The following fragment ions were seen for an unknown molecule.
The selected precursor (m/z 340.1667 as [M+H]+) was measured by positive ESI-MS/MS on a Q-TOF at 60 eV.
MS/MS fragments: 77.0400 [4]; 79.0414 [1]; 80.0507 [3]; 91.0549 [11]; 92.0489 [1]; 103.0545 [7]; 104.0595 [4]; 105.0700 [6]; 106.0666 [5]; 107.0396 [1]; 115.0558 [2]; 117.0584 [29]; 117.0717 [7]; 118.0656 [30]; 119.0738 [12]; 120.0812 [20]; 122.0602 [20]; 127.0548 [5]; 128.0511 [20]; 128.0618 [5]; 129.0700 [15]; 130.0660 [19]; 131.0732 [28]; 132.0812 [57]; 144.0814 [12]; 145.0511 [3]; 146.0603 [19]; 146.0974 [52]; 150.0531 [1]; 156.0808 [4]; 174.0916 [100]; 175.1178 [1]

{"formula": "C19H21N3O3", "groups": "amide; lactam; methoxy; benzene ring; pyridine", "smiles": "COc1cccc(CC(=O)NC(C)c2ccc3c(c2)CCC(=O)N3)n1"}
